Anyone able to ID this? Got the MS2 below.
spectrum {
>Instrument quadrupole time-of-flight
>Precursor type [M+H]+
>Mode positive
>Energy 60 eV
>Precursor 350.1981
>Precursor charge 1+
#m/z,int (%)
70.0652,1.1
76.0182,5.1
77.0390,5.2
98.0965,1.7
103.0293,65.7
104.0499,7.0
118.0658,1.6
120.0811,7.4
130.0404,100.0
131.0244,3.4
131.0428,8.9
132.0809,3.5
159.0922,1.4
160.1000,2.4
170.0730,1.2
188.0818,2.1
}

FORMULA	C20H23N5O
SMILES	CC(CN1CCN(c2ccccc2)CC1)NC(=O)c1ccc(C#N)cn1
